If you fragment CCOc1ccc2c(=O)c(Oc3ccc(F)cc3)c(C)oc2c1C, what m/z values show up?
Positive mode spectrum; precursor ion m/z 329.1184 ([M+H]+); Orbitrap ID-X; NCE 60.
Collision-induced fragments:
55.0542 4
69.0698 9
109.0284 4
121.0648 47
122.0363 10
133.0648 6
135.0441 4
147.0441 4
149.0598 19
150.0311 22
151.0390 6
161.0598 12 C10H9O2+
162.0676 15 C10H10O2+
168.0419 13
177.0548 100 C10H9O3+
190.0626 24 C11H10O3+
206.0576 7 C11H10O4+
271.0766 4 C16H12FO3+
301.0874 63 C17H14FO4+
